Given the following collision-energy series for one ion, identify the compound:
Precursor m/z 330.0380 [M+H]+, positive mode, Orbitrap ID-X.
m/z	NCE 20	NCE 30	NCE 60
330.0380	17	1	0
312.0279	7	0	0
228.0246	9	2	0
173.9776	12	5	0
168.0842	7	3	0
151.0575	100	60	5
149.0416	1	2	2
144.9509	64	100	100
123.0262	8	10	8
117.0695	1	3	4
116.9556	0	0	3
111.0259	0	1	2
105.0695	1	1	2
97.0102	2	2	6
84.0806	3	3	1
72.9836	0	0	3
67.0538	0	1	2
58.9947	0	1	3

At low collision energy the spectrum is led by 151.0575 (C9H11S+); at high energy, 144.9509 (C5H2ClOS+) takes over.
Question: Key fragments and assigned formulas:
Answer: 173.9776 C6H5ClNOS+; 151.0575 C9H11S+; 144.9509 C5H2ClOS+
Question: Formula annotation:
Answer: C14H16ClNO2S2
Question: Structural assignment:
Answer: O=C(NCCC(CCO)c1cccs1)c1ccc(Cl)s1
